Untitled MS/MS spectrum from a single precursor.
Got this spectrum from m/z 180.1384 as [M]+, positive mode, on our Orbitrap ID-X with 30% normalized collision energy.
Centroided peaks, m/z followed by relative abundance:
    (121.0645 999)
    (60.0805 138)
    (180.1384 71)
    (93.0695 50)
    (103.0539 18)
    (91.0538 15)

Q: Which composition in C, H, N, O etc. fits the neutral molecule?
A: C11H18NO+
Q: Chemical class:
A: Benzenoids > Benzene and substituted derivatives
Q: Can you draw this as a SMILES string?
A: C[N+](C)(C)CCc1ccc(O)cc1
Q: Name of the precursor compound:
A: Candicine
Q: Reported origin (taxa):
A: Zanthoxylum rhoifolium, Zanthoxylum martinicense
